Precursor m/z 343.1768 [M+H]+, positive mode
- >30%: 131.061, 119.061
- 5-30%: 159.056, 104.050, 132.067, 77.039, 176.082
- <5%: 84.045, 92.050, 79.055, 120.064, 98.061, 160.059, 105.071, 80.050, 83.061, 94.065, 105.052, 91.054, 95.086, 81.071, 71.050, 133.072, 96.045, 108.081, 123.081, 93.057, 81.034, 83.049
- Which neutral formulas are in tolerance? C18H22N4O3 (+1.0 ppm), C11H28ClN6O2P (-1.4 ppm), C14H26F3N2O2P (+3.3 ppm), C10H23FN6O6 (+9.4 ppm); 49 CHNOPSFCl formulas within 10 ppm
- Predicted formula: C18H22N4O3
- MS2 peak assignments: 159.056 C9H7N2O+, 131.061 C8H7N2+, 119.061 C7H7N2+
- Translate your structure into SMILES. O=C(Cn1cnc2ccccc21)NC1CCC(=O)NC1C1CCCO1
- Instrument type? Bruker timsTOF Pro 2
- Collision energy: 60 eV
- Collision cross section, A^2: 187.5
